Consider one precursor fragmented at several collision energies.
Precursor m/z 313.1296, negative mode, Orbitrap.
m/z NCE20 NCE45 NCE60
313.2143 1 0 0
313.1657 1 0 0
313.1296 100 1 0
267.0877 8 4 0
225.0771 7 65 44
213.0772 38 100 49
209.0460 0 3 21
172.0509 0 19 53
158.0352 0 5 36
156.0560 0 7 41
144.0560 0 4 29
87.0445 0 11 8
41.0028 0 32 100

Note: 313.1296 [C16H17N4O3-] is the top peak at low CE, replaced by 41.0028 [C2HO-] once the energy is high.
ADDUCT	[M-H]-
FRAGMENTS	225.0771 C12H9N4O-, 213.0772 C11H9N4O-, 209.0460 C11H5N4O-, 87.0445 C4H7O2-, 41.0028 C2HO-
FORMULA	C16H18N4O3
SMILES	CCOC(=O)CCc1c(C)[nH]n(-c2nc3ccccc3[nH]2)c1=O
